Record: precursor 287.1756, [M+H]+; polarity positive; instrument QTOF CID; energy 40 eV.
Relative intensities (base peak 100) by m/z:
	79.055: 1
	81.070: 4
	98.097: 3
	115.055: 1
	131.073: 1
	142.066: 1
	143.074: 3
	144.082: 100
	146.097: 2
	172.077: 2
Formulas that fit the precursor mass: C17H22N2O2 (+0.7 ppm), C14H23FN2O3 (-3.3 ppm), C11H24F2N2O4 (-7.3 ppm), C15H21F3N2 (+9.2 ppm); 16 CHNOPSFCl formulas within 10 ppm. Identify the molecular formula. C17H22N2O2. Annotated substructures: amide; alcohol; benzene ring; indole. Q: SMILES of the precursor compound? Cc1cccc2[nH]cc(CC(=O)NCC3CCCC3O)c12.
